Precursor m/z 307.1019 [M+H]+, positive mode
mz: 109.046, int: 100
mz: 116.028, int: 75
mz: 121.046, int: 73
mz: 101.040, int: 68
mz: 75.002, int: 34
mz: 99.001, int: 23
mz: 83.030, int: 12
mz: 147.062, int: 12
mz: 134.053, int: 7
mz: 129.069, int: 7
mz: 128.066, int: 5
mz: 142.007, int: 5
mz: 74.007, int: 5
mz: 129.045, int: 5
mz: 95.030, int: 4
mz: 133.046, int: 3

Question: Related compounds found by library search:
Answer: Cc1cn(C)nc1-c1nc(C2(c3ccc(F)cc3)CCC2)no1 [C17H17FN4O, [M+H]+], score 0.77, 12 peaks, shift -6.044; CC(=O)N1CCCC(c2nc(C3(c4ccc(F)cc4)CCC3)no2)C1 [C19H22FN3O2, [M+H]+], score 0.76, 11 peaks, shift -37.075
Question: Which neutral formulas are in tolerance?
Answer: C14H15FN4OS (-1.4 ppm), C12H18O9 (-1.5 ppm), C9H18N6O2S2 (+4.4 ppm); 50 CHNOPSFCl formulas within 10 ppm
Question: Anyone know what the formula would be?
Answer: C14H15FN4OS
Question: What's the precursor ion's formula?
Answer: C14H16FN4OS+
Question: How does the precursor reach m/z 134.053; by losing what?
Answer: C5H9N4OS
Question: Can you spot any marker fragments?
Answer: 109.046 = fluorobenzyl
Question: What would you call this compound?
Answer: 3-[1-(4-fluorophenyl)cyclobutyl]-1-(5-methyl-1,3,4-thiadiazol-2-yl)urea
Question: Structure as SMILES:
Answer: Cc1nnc(NC(=O)NC2(c3ccc(F)cc3)CCC2)s1
Question: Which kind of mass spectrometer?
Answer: Bruker timsTOF Pro 2
Question: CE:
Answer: 60 eV
Question: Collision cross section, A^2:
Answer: 170.8
